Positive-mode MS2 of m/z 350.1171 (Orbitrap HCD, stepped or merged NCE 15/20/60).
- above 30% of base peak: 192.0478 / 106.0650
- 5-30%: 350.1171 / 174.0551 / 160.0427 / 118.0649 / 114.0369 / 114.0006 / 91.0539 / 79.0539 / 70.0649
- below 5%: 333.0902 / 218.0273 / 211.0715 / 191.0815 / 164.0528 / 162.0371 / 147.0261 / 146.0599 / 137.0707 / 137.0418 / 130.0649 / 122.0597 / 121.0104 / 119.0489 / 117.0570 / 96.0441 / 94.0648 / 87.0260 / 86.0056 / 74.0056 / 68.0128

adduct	[M+H]+
neutral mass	349.1096
candidate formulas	C16H19N3O4S (+0.6 ppm), C15H21ClFNO5 (+1.7 ppm), C13H20FN3O5S (-2.7 ppm), C17H15N7S (-3.3 ppm); 47 CHNOPSFCl formulas within 5 ppm
formula	C16H19N3O4S
fragments	192.0478 C10H10NOS+; 160.0427 C6H10NO2S+; 106.0650 C7H8N+
diagnostic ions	91.0539 = benzyl/tropylium
class	Lactams / Beta lactams
np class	Amino acids and Peptides / β-lactams
smiles	C(=O)(NC1C(=O)N2C1SC(C)(C)C2C(=O)O)C(N)c1ccccc1
name	Ampicillin
reported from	Streptomyces niveus, Streptomyces koyangensis, Streptomyces hygroscopicus, among others
